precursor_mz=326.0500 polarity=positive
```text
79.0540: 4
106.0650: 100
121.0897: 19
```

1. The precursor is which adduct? [M+H]+
2. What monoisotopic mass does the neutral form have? 325.0442
3. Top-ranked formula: C14H15NO4S2
4. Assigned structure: CCc1ccccc1NS(=O)(=O)c1cc(C)c(C(=O)O)s1
5. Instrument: Bruker timsTOF Pro 2
6. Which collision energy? 60 eV
7. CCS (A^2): 164.3
